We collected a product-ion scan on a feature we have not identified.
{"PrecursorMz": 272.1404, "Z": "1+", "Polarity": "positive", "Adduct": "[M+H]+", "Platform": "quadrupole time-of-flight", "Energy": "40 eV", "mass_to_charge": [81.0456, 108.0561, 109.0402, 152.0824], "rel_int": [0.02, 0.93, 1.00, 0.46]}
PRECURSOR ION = C15H18N3O2+
FRAGMENTS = 152.0824 C7H10N3O+; 109.0402 C5H5N2O+; 108.0561 C5H6N3+
FORMULA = C15H17N3O2
GROUPS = amide, benzene ring, pyrazole
SMILES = CC1c2ccccc2OCCN1C(=O)c1ccn(C)n1
